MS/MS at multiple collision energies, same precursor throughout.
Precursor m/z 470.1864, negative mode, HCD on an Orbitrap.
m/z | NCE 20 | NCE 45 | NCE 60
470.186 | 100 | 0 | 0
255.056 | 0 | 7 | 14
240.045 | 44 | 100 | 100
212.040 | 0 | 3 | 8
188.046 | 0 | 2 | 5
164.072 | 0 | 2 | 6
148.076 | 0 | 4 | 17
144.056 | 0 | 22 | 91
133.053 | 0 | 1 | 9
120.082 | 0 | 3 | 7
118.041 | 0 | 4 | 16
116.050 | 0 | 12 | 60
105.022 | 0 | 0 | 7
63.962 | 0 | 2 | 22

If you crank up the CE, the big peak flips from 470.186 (C23H28N5O4S-) to 240.045 (C9H10N3O3S-).
ADDUCT: [M-H]-
FORMULA: C23H29N5O4S
SMILES: CCc1ccccc1NC(=O)C1CCCCN1S(=O)(=O)c1ccc2c(c1)nnn2CCOC
